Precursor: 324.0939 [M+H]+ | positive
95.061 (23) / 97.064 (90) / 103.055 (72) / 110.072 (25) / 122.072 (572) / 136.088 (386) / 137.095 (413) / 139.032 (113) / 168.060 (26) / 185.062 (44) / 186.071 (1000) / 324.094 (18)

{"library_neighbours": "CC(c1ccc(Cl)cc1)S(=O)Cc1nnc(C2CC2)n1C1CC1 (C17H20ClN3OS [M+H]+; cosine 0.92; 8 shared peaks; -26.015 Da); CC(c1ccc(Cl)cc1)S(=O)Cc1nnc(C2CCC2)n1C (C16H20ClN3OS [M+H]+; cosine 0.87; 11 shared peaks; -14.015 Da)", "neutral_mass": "323.0859", "candidate_formulas": "C15H18ClN3OS (+2.2 ppm), C14H18N3O2PS (+2.8 ppm), C10H18FN5O2S2 (-6.1 ppm), C17H19Cl2NO (+7.0 ppm), C10H12F3N5O4 (+7.7 ppm); 69 CHNOPSFCl formulas within 10 ppm", "formula": "C15H18ClN3OS", "rdbe": "8", "smiles": "Cc1nnc(CS(=O)C(C)c2ccc(Cl)cc2)n1C1CC1", "instrument": "Bruker timsTOF Pro 2", "collision_energy": "stepped 20/40/60 eV", "ccs": "166.7"}
